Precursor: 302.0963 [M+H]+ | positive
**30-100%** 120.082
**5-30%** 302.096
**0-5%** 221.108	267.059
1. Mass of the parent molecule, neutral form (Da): 301.0885
2. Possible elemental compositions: C15H15N3O2S (+1.7 ppm), C7H11F4N7O2 (-6.7 ppm), C7H14ClF2N7O2 (+8.2 ppm); 45 CHNOPSFCl formulas within 10 ppm
3. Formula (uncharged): C15H15N3O2S
4. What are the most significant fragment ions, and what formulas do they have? 267.059 C15H11N2OS+, 120.082 C8H10N+
5. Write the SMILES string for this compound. c1cccc(N(C)CC2=Nc3ccccc3S(=O)(=O)N2)c1
6. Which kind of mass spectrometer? Bruker timsTOF Pro 2
7. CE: 20 eV
8. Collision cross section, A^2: 170.9
